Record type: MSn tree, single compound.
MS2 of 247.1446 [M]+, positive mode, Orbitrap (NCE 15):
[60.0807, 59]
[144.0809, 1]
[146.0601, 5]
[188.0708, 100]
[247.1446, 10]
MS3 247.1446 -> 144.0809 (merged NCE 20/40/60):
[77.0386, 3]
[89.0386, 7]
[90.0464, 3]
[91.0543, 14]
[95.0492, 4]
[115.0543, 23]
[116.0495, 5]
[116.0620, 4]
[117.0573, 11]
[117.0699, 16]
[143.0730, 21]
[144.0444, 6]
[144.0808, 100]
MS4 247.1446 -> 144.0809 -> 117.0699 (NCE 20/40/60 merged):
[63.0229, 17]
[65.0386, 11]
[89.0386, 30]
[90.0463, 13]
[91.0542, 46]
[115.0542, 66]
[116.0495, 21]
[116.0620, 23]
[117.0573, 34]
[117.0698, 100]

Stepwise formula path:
C14H19N2O2+ -(C4H9NO2)-> C10H10N+ -(CHN)-> C9H9+
formula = C14H19N2O2+
name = Hypaphorine
smiles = C[N+](C)(C)C(Cc1c[nH]c2ccccc12)C(=O)O
main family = Fabaceae
